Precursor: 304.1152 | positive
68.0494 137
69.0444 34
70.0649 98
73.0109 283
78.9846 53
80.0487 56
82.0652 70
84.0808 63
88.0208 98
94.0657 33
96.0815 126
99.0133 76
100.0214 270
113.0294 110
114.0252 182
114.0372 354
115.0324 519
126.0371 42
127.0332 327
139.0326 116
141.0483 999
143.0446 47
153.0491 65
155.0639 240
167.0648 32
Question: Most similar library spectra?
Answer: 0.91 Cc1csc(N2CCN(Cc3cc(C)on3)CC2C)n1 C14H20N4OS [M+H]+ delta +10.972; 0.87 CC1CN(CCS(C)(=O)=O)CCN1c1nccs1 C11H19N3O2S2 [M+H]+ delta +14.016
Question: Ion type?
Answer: [M+H]+
Question: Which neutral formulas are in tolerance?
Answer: C9H22NO8P (-1.3 ppm), C12H21N3O2S2 (+1.3 ppm), C12H16ClF2N5 (+5.6 ppm), C10H20F3N3S2 (+9.4 ppm); 40 CHNOPSFCl formulas within 10 ppm
Question: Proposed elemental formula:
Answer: C12H21N3O2S2
Question: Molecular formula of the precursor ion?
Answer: C12H22N3O2S2+
Question: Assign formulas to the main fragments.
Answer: 141.0483 C6H9N2S+; 127.0332 C5H7N2S+; 115.0324 C4H7N2S+; 114.0372 C5H8NS+; 100.0214 C4H6NS+
Question: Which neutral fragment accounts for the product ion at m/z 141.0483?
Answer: C6H13NO2S
Question: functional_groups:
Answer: sulfone, tertiary amine, piperazine, thiazole
Question: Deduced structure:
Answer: Cc1csc(N2CCN(CCS(C)(=O)=O)CC2C)n1
Question: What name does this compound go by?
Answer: 4-(2-methanesulfonylethyl)-2-methyl-1-(4-methyl-1,3-thiazol-2-yl)piperazine
Question: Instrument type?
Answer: Bruker timsTOF Pro 2
Question: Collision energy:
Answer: 60 eV
Question: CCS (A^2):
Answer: 159.3
